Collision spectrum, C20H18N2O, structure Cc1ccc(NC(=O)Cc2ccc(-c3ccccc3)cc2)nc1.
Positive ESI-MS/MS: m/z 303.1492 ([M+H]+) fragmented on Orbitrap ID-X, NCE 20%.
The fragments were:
LARGE (over 30%): m/z 303.1491
MEDIUM (5 to 30%): m/z 109.0758 / 167.0855 / 285.1386
